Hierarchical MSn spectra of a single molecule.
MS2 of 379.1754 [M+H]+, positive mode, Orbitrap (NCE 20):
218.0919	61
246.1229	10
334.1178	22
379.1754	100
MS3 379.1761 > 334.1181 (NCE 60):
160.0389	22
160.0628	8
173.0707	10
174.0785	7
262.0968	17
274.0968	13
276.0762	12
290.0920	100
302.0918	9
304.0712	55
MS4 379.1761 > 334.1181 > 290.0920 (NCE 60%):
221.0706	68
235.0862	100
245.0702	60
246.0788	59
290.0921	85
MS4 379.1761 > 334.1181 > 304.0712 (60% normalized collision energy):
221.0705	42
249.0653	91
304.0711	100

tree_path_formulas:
C21H23N4O3+ -(C2H7N)-> C19H16N3O3+ -(C2H6)-> C17H10N3O3+
Q: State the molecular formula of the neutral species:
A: C21H22N4O3
Q: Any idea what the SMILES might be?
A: CCOc1ncc(C)c2c1C(c1ccc(C#N)cc1OC)C(C(N)=O)=C(C)N2
Q: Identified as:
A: Finerenone
